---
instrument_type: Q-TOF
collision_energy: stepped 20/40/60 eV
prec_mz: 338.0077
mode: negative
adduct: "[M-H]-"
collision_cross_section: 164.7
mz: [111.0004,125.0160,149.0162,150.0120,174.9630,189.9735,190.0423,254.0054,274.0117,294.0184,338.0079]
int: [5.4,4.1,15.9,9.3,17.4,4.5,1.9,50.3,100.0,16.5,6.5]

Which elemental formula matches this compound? C12H12ClF2NO4S. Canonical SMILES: C1(F)(F)CC(C)(NS(=O)(=O)c2cc(Cl)ccc2C(=O)O)C1. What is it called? 4-chloro-2-[(3,3-difluoro-1-methylcyclobutyl)sulfamoyl]benzoic acid.
